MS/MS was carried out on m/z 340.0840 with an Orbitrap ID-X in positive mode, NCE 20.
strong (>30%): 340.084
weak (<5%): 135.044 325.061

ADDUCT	[M+H]+
FORMULA	C18H14ClN3O2
PRECURSOR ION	C18H15ClN3O2+
RDBE	13
GROUPS	amide; methoxy; benzene ring; pyrimidine; aryl chloride
SMILES	COc1ccccc1C(=O)Nc1cnc(-c2ccc(Cl)cc2)nc1
